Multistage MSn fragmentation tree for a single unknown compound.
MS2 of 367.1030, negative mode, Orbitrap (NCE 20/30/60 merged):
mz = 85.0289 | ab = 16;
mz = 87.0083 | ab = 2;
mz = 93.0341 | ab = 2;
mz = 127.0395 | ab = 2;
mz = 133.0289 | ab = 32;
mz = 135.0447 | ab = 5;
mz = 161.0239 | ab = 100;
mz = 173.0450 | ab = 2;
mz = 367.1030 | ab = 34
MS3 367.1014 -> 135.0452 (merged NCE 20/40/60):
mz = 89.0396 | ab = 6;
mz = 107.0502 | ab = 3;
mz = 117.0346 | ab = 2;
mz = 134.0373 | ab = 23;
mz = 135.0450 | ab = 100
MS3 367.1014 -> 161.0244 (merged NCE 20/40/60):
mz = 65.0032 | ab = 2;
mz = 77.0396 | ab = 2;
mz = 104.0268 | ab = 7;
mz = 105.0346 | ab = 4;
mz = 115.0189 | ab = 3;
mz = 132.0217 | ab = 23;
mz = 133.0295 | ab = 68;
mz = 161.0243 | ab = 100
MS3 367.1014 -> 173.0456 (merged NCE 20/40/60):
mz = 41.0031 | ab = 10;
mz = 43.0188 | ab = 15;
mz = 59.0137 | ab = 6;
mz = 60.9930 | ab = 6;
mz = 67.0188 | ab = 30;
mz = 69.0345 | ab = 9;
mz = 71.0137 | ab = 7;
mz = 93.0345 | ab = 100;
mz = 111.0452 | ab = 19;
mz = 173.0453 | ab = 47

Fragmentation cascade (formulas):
C17H19O9- -(C9H12O7)-> C8H7O2-
C17H19O9- -(C8H14O6)-> C9H5O3-
C17H19O9- -(C10H10O4)-> C7H9O5-
Question: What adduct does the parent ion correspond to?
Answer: [M-H]-
Question: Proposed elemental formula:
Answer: C17H20O9
Question: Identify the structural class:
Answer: Organic oxygen compounds > Organooxygen compounds > Alcohols and polyols
Question: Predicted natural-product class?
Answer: Shikimates and Phenylpropanoids / Phenylpropanoids (C6-C3) / Cinnamic acids and derivatives
Question: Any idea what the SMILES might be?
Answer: COC(=O)C1(O)CC(O)C(O)C(OC(=O)C=Cc2ccc(O)c(O)c2)C1
Question: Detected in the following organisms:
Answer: Sinoadina racemosa, Chimarrhis turbinata, Centaurea bracteata, Viburnum dilatatum and 14 more
